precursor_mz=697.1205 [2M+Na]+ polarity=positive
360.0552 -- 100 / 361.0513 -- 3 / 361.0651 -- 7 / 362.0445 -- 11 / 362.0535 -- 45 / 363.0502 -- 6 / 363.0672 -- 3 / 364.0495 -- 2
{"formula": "C15H16ClN3O2S", "instrument": "Bruker timsTOF Pro 2", "collision_energy": "20 eV", "ccs": "248.3"}
